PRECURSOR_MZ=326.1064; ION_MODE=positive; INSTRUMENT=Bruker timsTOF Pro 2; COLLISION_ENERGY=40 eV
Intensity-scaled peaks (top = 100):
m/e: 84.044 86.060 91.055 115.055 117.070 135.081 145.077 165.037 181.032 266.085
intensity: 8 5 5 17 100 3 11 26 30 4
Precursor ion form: [M+H]+. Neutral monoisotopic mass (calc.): 325.0984. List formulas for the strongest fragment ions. 181.032 C9H9O2S+, 165.037 C9H9OS+, 117.070 C9H9+. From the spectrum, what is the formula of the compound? C15H19NO5S. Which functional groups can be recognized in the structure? carboxylic acid; sulfonamide; benzene ring; morpholine. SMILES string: O=C(O)CC1COCCN1S(=O)(=O)c1ccc2c(c1)CCC2.
